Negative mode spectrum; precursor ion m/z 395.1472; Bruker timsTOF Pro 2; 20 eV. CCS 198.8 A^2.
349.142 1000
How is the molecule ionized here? [M+HCOO]-. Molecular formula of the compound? C18H18N6O2. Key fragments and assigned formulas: 349.142 C18H17N6O2-. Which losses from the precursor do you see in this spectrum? CH2O2 (formic acid from the adduct) to 349.142. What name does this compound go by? 4-{3-[4-(3-cyclopropyl-1,2,4-oxadiazol-5-yl)-2-oxopyrrolidin-1-yl]azetidin-1-yl}pyridine-3-carbonitrile. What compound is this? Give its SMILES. N#Cc1cnccc1N1CC(N2CC(c3nc(C4CC4)no3)CC2=O)C1.
